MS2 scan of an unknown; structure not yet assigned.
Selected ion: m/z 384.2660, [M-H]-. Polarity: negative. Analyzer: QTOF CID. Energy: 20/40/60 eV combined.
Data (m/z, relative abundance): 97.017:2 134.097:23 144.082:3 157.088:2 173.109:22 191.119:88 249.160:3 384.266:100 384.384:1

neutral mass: 385.2729
fragments: 191.119 C11H15N2O-, 173.109 C11H13N2-, 144.082 C10H10N-, 134.097 C9H12N-
formula: C23H35N3O2
rdbe: 8
groups: amide; tertiary amine; benzene ring; pyrrolidine
smiles: Cc1cc(C)c(NC(=O)CNC(=O)CN2CCC3(CCCCCC3)C2)c(C)c1
name: 2-{2-azaspiro[4.6]undecan-2-yl}-N-{[(2,4,6-trimethylphenyl)carbamoyl]methyl}acetamide
